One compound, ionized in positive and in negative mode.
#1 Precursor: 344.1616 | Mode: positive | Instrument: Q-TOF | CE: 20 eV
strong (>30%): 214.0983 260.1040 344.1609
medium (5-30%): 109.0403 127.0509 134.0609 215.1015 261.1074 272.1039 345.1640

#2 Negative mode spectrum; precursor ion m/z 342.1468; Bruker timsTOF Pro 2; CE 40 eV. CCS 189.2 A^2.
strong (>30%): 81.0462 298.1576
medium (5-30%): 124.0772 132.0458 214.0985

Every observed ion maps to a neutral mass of 343.1543 from 344.1616 as [M+H]+, 343.1541 from 342.1468 as [M-H]-.
Formula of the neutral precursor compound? C18H21N3O4
Dominant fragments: from the [M-H]- precursor, 298.1576 C17H20N3O2-; 214.0985 C12H12N3O-; 132.0458 C8H6NO-; 124.0772 C7H10NO-; 81.0462 C4H5N2-
Best-matching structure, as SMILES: Cc1cc(C(=O)Nc2cccc(CC(=O)O)c2)n(C2CCOCC2)n1
